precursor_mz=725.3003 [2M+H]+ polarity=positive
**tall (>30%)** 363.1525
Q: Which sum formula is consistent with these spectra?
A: C17H17F3N6
Q: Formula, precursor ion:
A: C34H35F6N12+
Q: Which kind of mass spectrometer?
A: Bruker timsTOF Pro 2
Q: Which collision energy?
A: 20 eV
Q: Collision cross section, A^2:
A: 274.4
